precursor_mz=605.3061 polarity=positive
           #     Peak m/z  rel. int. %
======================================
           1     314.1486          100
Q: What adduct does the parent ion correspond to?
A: [2M+Na]+
Q: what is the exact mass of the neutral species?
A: 291.1583
Q: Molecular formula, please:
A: C15H21N3O3
Q: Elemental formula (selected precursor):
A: C30H42N6NaO6+
Q: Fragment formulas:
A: 314.1486 C15H21N3NaO3+
Q: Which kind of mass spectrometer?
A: Bruker timsTOF Pro 2
Q: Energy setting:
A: 40 eV
Q: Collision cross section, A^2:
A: 262.7
